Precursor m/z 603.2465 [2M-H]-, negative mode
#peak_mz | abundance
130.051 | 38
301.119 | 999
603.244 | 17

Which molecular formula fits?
C16H18N2O4
RDBE:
9
What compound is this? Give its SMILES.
Cc1ccc2c(CC(=O)N3CCOC(C(=O)O)C3)c[nH]c2c1
Common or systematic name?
4-[2-(6-methyl-1H-indol-3-yl)acetyl]morpholine-2-carboxylic acid
Instrument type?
Bruker timsTOF Pro 2
CE:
20 eV
Collision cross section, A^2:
230.1
